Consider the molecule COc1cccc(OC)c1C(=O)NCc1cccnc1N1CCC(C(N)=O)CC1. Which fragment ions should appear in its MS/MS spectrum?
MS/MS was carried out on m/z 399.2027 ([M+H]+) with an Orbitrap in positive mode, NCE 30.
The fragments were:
high [30-100%] | 218.1287 [C12H16N3O+] 165.0546 [C9H9O3+] 206.1288 [C11H16N3O+] 173.1073 [C11H13N2+]
mid [5-30%] | 200.1182 [C12H14N3+] 110.0599 [C6H8NO+] 189.1022 [C11H13N2O+]
low [0-5%] | 109.0760 [C6H9N2+]
